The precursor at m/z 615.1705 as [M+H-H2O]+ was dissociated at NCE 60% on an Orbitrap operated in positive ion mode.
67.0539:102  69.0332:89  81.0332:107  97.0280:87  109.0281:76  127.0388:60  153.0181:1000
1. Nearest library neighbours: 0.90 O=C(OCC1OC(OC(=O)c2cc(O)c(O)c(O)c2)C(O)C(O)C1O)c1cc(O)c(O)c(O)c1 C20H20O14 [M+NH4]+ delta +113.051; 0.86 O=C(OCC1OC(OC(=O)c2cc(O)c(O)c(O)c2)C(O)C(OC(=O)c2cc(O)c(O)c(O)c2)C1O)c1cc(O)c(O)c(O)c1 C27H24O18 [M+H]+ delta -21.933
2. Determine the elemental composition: C30H32O15
3. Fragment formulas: 153.0181 C7H5O4+, 127.0388 C6H7O3+, 109.0281 C6H5O2+, 97.0280 C5H5O2+, 81.0332 C5H5O+, 69.0332 C4H5O+, 67.0539 C5H7+
4. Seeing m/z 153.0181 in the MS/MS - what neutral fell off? C23H26O10
5. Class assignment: Lipids and lipid-like molecules / Prenol lipids
6. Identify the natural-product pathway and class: Terpenoids / Monoterpenoids / Pinane monoterpenoids
7. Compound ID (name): galloylpaeoniflorin
8. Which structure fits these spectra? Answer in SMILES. CC12CC3(O)OC(O1)C1(COC(=O)c4ccccc4)C3CC21OC1OC(COC(=O)c2cc(O)c(O)c(O)c2)C(O)C(O)C1O
9. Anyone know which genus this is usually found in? Paeonia
